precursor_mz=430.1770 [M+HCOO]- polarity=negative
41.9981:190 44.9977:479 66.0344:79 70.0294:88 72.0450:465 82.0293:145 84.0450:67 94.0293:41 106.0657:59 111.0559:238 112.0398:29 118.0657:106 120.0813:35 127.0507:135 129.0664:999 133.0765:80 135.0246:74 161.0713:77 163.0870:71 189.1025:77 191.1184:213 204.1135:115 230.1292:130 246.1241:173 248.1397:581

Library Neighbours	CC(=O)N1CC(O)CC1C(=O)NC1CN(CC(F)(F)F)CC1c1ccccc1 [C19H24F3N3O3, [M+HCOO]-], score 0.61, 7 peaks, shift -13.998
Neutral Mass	385.1802
Formula	C21H24FN3O3
Fragments	248.1397 C13H18N3O2-, 246.1241 C13H16N3O2-, 191.1184 C11H15N2O-, 129.0664 C5H9N2O2-, 111.0559 C5H7N2O-, 82.0293 C4H4NO-, 72.0450 C3H6NO-, 41.9981 CNO-
Diagnostic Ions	41.9981 = cyanate
Smiles	CCc1cnccc1CNC(=O)C1CC(O)CN1C(=O)Cc1ccccc1F
Instrument	Orbitrap ID-X
Collision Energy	NCE 60
